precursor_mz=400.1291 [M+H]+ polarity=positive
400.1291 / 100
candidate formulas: C23H17N3O4 (-0.2 ppm), C18H26ClN3OS2 (+3.1 ppm), C16H19F6N3S (+3.6 ppm); 80 CHNOPSFCl formulas within 5 ppm
formula: C23H17N3O4
instrument: Orbitrap ID-X
collision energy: 20% (normalized)
